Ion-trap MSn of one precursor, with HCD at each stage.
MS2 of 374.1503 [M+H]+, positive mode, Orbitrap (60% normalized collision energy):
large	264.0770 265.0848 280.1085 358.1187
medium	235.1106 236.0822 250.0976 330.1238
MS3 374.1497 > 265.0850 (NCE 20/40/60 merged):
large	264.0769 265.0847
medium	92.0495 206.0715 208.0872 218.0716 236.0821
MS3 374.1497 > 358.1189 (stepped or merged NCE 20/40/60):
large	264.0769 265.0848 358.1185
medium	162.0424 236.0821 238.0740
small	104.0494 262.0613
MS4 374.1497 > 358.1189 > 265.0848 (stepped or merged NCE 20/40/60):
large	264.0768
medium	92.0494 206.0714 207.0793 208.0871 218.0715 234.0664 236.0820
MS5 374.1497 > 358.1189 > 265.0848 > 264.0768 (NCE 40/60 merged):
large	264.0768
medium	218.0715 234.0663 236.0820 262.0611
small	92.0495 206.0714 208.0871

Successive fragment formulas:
C22H20N3O3+ -(CH4)-> C21H16N3O3+
- Which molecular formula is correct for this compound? C22H19N3O3
- Class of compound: Benzene and substituted derivatives / Diphenylethers
- Top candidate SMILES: COc1cc2ncnc(Nc3ccc(Oc4ccccc4)cc3)c2cc1OC
